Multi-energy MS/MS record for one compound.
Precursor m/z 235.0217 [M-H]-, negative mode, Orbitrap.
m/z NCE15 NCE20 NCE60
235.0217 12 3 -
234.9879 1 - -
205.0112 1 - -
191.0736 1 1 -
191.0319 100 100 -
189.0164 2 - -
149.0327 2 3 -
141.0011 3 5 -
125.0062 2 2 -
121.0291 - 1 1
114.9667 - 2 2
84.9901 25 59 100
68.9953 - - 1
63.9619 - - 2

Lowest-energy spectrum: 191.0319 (C8H6F3O2-) on top. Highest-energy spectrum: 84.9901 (CF3O-) on top.
Fragments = 191.0319 C8H6F3O2-, 84.9901 CF3O-
Formula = C9H7F3O4
Smiles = O=C(O)C(O)c1cccc(OC(F)(F)F)c1
